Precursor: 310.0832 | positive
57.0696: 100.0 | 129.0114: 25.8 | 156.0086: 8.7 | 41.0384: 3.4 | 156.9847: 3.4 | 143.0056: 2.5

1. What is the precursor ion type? [M+H]+
2. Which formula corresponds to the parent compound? C11H14F3N3O2S
3. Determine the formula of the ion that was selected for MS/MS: C11H15F3N3O2S+
4. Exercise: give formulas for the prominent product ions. 129.0114 C4H5N2OS+; 57.0696 C4H9+; 41.0384 C3H5+
5. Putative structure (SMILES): CC(C)(C)C(=O)NC1(C(F)(F)F)N=C2SCCN2C1=O
6. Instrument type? Orbitrap ID-X
7. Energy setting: 60% (normalized)
